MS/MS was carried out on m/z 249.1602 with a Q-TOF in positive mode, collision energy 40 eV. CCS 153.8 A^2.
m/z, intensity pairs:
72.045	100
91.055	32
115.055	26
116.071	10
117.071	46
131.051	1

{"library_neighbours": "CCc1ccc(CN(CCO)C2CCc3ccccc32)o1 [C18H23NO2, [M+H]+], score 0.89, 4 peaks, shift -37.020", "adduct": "[M+H]+", "formula": "C14H20N2O2", "fragments": "117.071 C9H9+, 116.071 C5H10NO2+, 115.055 C9H7+, 91.055 C7H7+, 72.045 C3H6NO+", "rdbe": "6", "smiles": "CN(C)C(=O)N1CCOC(Cc2ccccc2)C1"}
